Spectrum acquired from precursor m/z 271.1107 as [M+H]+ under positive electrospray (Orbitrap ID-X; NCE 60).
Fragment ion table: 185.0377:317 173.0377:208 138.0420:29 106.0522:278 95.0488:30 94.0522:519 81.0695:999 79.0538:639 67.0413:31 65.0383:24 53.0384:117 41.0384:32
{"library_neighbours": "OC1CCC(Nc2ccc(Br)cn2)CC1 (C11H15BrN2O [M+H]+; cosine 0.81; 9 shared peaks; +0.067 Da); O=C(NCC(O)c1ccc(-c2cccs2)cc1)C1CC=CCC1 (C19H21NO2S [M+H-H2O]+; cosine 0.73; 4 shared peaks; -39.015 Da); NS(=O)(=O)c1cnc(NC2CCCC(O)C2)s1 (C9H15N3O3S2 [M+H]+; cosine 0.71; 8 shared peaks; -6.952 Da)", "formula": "C12H18N2O3S", "smiles": "CS(=O)(=O)c1ccc(NCC2(O)CCCC2)nc1"}
